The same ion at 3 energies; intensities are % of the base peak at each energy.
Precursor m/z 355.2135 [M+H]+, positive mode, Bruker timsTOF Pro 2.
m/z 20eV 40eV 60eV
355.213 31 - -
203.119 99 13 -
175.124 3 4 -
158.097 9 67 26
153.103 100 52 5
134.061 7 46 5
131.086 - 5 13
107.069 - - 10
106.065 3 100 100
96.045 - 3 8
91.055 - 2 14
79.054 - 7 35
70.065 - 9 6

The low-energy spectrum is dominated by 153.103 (C8H13N2O+), the high-energy spectrum by 106.065 (C7H8N+).
Q: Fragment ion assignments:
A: 203.119 C12H15N2O+, 158.097 C11H12N+, 153.103 C8H13N2O+, 134.061 C8H8NO+, 131.086 C10H11+, 106.065 C7H8N+, 91.055 C7H7+, 79.054 C6H7+
Q: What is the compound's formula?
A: C20H26N4O2
Q: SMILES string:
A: CN(C)Cc1cc(OC2CCN(C(C(N)=O)c3ccccc3)C2)ccn1
Q: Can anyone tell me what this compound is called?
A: 2-[3-({2-[(dimethylamino)methyl]pyridin-4-yl}oxy)pyrrolidin-1-yl]-2-phenylacetamide
